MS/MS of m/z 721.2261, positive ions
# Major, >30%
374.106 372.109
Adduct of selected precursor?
[2M+Na]+
Elemental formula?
C17H20ClN3O3
Instrument:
Bruker timsTOF Pro 2
Which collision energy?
20 eV
Collision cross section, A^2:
252.3
